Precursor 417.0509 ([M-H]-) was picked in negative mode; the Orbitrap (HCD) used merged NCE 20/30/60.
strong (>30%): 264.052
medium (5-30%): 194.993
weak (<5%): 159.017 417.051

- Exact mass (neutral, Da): 418.0575
- Chemical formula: C17H15Cl2F3N4O
- From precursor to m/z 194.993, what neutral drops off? C11H11ClN2O
- Putative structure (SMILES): O=C(Nc1cccc(Cl)c1)N1CCN(c2ncc(C(F)(F)F)cc2Cl)CC1
- Compound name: 4-[3-CHLORO-5-(TRIFLUOROMETHYL)PYRIDIN-2-YL]-N-(3-CHLOROPHENYL)PIPERAZINE-1-CARBOXAMIDE
